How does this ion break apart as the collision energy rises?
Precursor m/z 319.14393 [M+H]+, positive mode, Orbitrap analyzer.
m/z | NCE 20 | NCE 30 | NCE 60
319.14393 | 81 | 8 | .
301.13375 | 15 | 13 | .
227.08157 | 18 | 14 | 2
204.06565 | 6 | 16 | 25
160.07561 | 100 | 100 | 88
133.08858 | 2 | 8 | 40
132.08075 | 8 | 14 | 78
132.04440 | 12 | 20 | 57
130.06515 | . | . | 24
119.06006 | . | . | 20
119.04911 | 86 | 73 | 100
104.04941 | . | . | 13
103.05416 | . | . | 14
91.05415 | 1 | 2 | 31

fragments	301.13375 C20H17N2O+, 227.08157 C13H11N2O2+, 160.07561 C10H10NO+, 133.08858 C9H11N+, 132.08075 C9H10N+, 132.04440 C8H6NO+, 130.06515 C9H8N+, 104.04941 C7H6N+
formula	C20H18N2O2
smiles	Cc1ccc(-c2cc(C(=O)N3CCCc4ccccc43)no2)cc1
name	1-{[5-(4-methylphenyl)-3-isoxazolyl]carbonyl}-1,2,3,4-tetrahydroquinoline
